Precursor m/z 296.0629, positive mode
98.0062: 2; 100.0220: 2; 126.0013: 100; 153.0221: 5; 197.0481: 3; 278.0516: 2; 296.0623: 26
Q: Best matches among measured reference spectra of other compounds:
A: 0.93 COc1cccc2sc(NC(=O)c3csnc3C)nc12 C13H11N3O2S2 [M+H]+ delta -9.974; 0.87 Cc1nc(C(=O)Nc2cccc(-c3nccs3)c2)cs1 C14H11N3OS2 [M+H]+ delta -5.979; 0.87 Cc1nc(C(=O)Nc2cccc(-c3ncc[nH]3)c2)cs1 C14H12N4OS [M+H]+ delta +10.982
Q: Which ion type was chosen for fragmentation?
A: [M+H]+
Q: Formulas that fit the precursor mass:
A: C10H17NO5S2 (+2.7 ppm), C13H14ClN3OS (+3.4 ppm), C13H8F3N3O2 (-4.2 ppm), C8H14FN5O2S2 (-5.7 ppm), C10H18ClN3OS2 (-8.0 ppm); 52 CHNOPSFCl formulas within 10 ppm
Q: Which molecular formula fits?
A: C13H14ClN3OS
Q: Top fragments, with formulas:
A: 197.0481 C9H10ClN2O+, 153.0221 C7H6ClN2+, 126.0013 C5H4NOS+
Q: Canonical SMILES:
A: CCNc1ccc(Cl)cc1NC(=O)c1scnc1C
Q: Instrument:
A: Bruker timsTOF Pro 2
Q: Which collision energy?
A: 20 eV
Q: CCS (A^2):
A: 166.1
